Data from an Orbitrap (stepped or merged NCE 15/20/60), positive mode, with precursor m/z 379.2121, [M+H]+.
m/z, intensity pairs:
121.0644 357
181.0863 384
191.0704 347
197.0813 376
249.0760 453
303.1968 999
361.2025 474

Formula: C21H30O6
Smiles: CCCCCCCCCC(=CC1=C(C)C(=O)C(OC)=C(OC)C1=O)C(=O)O
